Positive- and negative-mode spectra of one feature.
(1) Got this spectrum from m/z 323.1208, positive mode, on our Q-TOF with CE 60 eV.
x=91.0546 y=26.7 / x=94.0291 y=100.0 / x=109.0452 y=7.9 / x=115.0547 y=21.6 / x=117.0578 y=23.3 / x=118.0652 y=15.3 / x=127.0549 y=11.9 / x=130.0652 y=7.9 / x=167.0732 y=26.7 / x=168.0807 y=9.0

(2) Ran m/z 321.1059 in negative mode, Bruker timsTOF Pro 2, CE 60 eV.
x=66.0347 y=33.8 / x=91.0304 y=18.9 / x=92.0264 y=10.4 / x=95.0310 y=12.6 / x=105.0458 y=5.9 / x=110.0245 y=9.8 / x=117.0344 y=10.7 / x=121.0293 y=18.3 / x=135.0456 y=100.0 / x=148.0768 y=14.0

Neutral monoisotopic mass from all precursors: 322.1135 from 323.1208 as [M+H]+, 322.1132 from 321.1059 as [M-H]-.
Q: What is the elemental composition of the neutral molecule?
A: C16H16F2N2O3
Q: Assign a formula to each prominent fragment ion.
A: from the [M+H]+ precursor, 130.0652 C9H8N+; 127.0549 C7H8FO+; 115.0547 C9H7+; 94.0291 C5H4NO+; 91.0546 C7H7+
Q: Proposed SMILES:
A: O=C(c1ccc[nH]1)N1CCOC(c2cccc(OC(F)F)c2)C1
Q: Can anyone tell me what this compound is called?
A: 2-[3-(difluoromethoxy)phenyl]-4-(1H-pyrrole-2-carbonyl)morpholine
